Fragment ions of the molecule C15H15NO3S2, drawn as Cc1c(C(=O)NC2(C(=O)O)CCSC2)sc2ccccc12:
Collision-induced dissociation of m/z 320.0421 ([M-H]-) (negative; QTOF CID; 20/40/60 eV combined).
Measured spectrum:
high (over 30%): 147.028, 230.065
mid (5 to 30%): 146.020, 320.043
low (up to 5%): 101.040
